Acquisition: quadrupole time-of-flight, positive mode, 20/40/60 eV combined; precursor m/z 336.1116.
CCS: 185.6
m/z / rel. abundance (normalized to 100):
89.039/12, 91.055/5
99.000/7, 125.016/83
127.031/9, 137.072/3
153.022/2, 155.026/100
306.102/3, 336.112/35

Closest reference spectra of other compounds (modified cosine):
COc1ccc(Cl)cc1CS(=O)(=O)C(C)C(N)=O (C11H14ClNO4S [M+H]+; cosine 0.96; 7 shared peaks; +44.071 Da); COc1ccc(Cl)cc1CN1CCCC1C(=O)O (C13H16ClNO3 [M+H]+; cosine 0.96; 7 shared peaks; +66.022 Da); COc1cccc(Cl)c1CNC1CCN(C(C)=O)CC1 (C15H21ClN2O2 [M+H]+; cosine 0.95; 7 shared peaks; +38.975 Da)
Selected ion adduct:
[M+H]+
Neutral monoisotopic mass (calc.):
335.1037
Molecular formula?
C16H18ClN3O3
Are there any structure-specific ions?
125.016 = chlorobenzyl; 91.055 = benzyl/tropylium
Predicted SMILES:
COc1ccc(Cl)cc1CNC(=O)Cn1cc2c(n1)CCOC2
